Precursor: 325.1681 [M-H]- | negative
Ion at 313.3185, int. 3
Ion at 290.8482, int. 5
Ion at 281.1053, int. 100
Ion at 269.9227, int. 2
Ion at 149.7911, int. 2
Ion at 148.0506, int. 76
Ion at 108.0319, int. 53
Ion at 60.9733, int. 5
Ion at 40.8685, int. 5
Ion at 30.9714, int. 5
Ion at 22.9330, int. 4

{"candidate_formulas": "C18H22N4O2 (+3.4 ppm), C18H30OS2 (+4.8 ppm), C15H28F2O3S (+8.1 ppm), C15H23F5N2 (-8.5 ppm); 31 CHNOPSFCl formulas within 10 ppm", "formula": "C18H22N4O2", "fragments": "281.1053 C15H13N4O2-; 148.0506 C7H6N3O-; 108.0319 C5H4N2O-", "groups": "amide; aniline nitrogen; benzene ring; pyrimidine", "smiles": "N(Cc1cc(=O)[nH]c(C2CCC2)n1)C(=O)c1ccc(N(C)C)cc1", "name": "N-[(2-cyclobutyl-6-oxo-1,6-dihydropyrimidin-4-yl)methyl]-4-(dimethylamino)benzamide", "instrument": "Bruker timsTOF Pro 2", "collision_energy": "60 eV", "ccs": "212.0"}
